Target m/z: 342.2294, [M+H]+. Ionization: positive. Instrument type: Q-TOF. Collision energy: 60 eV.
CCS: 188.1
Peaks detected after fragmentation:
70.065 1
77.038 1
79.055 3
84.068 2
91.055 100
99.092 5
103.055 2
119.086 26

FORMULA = C19H27N5O
SMILES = CCc1nc(CN2CCN(C(=O)C(C)(C)c3ccccc3)CC2)n[nH]1
NAME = 1-{4-[(5-ethyl-1H-1,2,4-triazol-3-yl)methyl]piperazin-1-yl}-2-methyl-2-phenylpropan-1-one
